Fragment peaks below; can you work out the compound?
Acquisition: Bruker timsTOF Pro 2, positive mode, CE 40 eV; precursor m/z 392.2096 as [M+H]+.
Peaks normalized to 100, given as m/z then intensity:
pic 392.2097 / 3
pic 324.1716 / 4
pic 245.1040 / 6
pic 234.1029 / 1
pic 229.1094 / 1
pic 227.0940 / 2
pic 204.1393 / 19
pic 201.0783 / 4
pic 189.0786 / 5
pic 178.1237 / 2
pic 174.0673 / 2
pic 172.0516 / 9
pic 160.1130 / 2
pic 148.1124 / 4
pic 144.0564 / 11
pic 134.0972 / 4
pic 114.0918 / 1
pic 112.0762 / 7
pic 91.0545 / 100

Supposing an [M+H]+ ion, M works out to 392.2096 - 1.0073 = 391.2023 Da.
Tolerance 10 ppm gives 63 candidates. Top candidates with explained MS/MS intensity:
C20H30N3O3P -0.4 ppm, 97%
C22H25N5O2 +3.8 ppm, 100%
C19H29N5O2S -4.8 ppm, 98%
Candidate C22H25N5O2 preferred (+3.8 ppm, RDBE 13); candidates such as C19H29N5O2S achieve the same coverage only with more heteroatom kinds.
Breaking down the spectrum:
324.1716 C19H22N3O2+, loss of C3H4N2
245.1040 C12H13N4O2+, loss of C10H13N
204.1393 C13H18NO+, loss of C9H8N4O
189.0786 C9H9N4O+, loss of C13H17NO
172.0516 C9H6N3O+, loss of C13H20N2O
144.0564 C8H6N3+, loss of C14H20N2O2
134.0972 C9H12N+, loss of C13H14N4O2
112.0762 C6H10NO+, loss of C16H16N4O
91.0545 C7H7+, loss of C15H19N5O2; benzyl/tropylium
Fragment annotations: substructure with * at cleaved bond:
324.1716 *c1cccc(C(=O)NCC2CN(Cc3ccccc3)CCCO2)n1
204.1393 *CC1CN(Cc2ccccc2)CCCO1
189.0786 *NC(=O)c1cccc(-n2cccn2)n1
172.0516 *C(=O)c1cccc(-n2cccn2)n1
Final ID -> O=C(NCC1CN(Cc2ccccc2)CCCO1)c1cccc(-n2cccn2)n1 | C22H25N5O2
